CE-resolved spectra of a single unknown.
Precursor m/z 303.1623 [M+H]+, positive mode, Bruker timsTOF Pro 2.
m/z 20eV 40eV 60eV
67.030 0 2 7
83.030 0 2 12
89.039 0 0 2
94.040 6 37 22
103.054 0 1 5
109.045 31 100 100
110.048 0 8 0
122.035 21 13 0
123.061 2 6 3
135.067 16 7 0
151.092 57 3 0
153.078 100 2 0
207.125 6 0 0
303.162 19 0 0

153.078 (C6H9N4O+) dominates at low energy and 109.045 (C7H6F+) at high energy.
FRAGMENTS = 153.078 C6H9N4O+; 151.092 C10H12F+; 135.067 C6H7N4+; 122.035 C5H4N3O+; 109.045 C7H6F+; 94.040 C4H4N3+
FORMULA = C16H19FN4O
SMILES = CC(C)C(c1ccc(F)cc1)N(C)C(=O)c1nccnc1N
